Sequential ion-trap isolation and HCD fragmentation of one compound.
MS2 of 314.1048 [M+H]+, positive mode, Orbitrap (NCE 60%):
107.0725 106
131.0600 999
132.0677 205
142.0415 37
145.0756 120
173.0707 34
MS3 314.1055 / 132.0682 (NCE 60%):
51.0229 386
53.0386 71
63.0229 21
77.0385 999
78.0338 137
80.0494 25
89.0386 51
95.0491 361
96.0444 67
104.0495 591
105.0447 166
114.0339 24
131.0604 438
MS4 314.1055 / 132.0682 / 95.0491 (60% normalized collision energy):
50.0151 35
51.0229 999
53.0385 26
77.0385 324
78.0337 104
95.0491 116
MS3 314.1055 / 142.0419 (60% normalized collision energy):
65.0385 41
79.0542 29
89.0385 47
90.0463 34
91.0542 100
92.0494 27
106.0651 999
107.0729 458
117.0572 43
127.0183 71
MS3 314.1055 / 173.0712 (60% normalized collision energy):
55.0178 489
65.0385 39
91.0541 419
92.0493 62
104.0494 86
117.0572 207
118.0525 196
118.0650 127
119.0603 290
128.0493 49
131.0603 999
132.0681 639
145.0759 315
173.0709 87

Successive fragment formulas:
C17H17ClN3O+, minus C9H9ClNO gives C8H8N2+
C17H17ClN3O+, minus C10H8N2O gives C7H9ClN+
C17H17ClN3O+, minus C7H8ClN gives C10H9N2O+
1. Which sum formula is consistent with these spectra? C17H16ClN3O
2. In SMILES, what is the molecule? Cc1ccc(NC(=O)CCc2ccc3nc[nH]c3c2)cc1Cl
3. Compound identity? 3-(1H-1,3-BENZODIAZOL-5-YL)-N-(3-CHLORO-4-METHYLPHENYL)PROPANAMIDE
